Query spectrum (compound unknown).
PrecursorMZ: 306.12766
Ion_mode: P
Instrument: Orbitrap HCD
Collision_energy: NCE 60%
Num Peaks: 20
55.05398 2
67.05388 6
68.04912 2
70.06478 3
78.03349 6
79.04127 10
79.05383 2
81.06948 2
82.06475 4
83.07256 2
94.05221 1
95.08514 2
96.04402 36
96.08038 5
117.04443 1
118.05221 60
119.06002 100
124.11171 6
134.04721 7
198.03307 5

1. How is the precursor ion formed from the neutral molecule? [M+H]+
2. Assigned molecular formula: C15H19N3O2S
3. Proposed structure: O=S(=O)(c1cnc2ccccn12)N1CCCC(C2CC2)C1
